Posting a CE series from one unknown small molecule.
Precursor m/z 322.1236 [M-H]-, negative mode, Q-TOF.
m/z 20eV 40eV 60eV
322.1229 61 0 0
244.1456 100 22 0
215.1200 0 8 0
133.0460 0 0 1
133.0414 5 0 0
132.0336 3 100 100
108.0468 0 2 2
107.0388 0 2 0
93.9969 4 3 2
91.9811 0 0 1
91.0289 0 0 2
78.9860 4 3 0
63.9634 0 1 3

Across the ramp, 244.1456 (C14H18N3O-) is the base peak at the low end and 132.0336 (C7H4N2O-) at the high end.
{"fragments": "244.1456 C14H18N3O-, 132.0336 C7H4N2O-", "formula": "C15H21N3O3S", "smiles": "CS(=O)(=O)NCCC1CCCCN1c1nc2ccccc2o1"}
